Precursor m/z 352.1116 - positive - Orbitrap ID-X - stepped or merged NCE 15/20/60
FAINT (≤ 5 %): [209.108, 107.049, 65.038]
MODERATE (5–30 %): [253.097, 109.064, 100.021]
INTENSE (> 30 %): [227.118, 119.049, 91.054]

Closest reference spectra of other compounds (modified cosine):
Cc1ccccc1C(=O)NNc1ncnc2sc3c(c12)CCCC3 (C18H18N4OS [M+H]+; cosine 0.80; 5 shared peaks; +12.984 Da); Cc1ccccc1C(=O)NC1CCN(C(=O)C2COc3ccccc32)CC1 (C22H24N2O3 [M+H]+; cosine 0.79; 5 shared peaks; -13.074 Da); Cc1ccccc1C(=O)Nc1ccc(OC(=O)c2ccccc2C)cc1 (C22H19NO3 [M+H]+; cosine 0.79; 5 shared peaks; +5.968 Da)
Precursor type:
[M+H]+
Give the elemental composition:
C19H17N3O2S
Report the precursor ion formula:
C19H18N3O2S+
Major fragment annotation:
227.118 C14H15N2O+; 119.049 C8H7O+; 91.054 C7H7+
RDBE:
13
Functional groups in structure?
amide; urea; benzene ring; thiophene
Best-matching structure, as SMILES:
Cc1ccccc1C(=O)Nc1ccccc1NC(=O)Nc1cccs1
